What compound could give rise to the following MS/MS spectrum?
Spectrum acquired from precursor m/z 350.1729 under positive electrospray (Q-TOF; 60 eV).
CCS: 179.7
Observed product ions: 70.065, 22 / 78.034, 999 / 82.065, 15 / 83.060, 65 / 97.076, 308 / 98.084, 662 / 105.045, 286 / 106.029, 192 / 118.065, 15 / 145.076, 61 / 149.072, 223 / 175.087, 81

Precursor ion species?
[M+H]+
Exact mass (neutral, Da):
349.1651
Key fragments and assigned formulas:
175.087 C10H11N2O+; 149.072 C8H9N2O+; 106.029 C6H4NO+; 105.045 C6H5N2+; 98.084 C5H10N2+; 97.076 C5H9N2+; 83.060 C4H7N2+; 78.034 C5H4N+
What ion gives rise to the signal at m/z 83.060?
C4H7N2+
m/z 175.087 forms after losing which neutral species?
C8H9N5
Candidate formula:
C18H19N7O
Write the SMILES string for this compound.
O=C(c1ccccn1)N1CCN(Cc2nnnn2-c2ccccc2)CC1
